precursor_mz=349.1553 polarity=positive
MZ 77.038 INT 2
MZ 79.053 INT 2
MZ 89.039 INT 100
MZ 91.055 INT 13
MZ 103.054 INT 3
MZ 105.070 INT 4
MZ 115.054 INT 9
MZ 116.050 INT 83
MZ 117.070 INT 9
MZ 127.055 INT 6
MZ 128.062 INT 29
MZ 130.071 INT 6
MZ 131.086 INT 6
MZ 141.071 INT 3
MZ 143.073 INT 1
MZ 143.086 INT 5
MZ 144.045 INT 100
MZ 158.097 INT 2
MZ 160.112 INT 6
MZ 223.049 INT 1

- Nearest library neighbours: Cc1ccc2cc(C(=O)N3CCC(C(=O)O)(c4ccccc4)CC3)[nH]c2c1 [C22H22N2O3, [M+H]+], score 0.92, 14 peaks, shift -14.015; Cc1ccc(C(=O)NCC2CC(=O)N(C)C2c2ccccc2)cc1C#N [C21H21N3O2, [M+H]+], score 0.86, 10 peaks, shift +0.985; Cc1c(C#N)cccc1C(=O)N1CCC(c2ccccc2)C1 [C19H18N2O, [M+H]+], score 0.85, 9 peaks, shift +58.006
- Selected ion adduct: [M+H]+
- Formula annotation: C21H20N2O3
- Peak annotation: 144.045 C9H6NO+; 128.062 C10H8+; 116.050 C8H6N+; 91.055 C7H7+; 89.039 C7H5+
- Structural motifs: carboxylic acid, amide, benzene ring, indole, piperidine
- Annotation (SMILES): O=C(c1cc2ccccc2[nH]1)N1CCC(C(=O)O)(c2ccccc2)CC1
- Instrument: Bruker timsTOF Pro 2
- Collision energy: 60 eV
- CCS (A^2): 185.6
